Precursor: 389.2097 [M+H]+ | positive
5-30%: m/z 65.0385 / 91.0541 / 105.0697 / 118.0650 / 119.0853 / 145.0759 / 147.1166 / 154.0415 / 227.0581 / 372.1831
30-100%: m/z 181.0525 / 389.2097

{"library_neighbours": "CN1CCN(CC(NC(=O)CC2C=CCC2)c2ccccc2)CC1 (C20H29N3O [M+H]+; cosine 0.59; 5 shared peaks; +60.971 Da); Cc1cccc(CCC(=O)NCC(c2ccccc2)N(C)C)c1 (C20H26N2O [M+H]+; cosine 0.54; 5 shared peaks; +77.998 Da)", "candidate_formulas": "C20H29N4O2P (-1.0 ppm), C21H29ClN4O (-1.5 ppm), C22H32N2S2 (+4.5 ppm); 41 CHNOPSFCl formulas within 5 ppm", "formula": "C21H29ClN4O", "precursor_ion": "C21H30ClN4O+", "smiles": "O=C(c1ccc(Cl)c(N2CCCC2)n1)N1CCCCC12CC1CCC(C2)N1", "instrument": "Orbitrap ID-X, MSn scans merged into one pseudo-MS2", "collision_energy": "merged NCE 20/40/45/60"}
